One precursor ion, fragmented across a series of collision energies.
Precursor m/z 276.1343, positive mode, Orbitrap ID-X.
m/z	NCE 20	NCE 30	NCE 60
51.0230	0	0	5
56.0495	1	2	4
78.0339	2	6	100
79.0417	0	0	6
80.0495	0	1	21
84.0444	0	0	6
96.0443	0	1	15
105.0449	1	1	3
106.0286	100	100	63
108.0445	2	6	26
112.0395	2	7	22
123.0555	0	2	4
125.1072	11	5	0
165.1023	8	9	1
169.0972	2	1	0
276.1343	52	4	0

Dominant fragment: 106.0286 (C6H4NO+) at low energy, 78.0339 (C5H4N+) at high energy.
1. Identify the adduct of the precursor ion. [M+H]+
2. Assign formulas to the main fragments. 125.1072 C7H13N2+; 112.0395 C5H6NO2+; 108.0445 C6H6NO+; 106.0286 C6H4NO+; 96.0443 C5H6NO+; 80.0495 C5H6N+; 78.0339 C5H4N+
3. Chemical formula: C14H17N3O3
4. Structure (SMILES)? C(CC)N(C(=O)c1cccnc1)C1CC(=O)N(C)C1=O
